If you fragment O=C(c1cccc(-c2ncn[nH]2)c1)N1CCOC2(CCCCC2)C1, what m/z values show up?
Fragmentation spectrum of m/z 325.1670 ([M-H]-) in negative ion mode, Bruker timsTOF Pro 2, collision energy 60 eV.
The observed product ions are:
115.0307:0.16;116.0512:0.04 <C8H6N->;142.0414:0.05 <C8H4N3->;143.0491:1.00 <C10H7O->;144.0567:0.49 <C8H6N3->;156.0558:0.03 <C9H6N3->;157.0644:0.13;172.0522:0.05 <C9H6N3O->;188.0482:0.04;197.0468:0.13 <C10H5N4O->;199.0614:0.04 <C10H7N4O->;213.0778:0.03 <C11H9N4O->
CCS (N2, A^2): 182.6
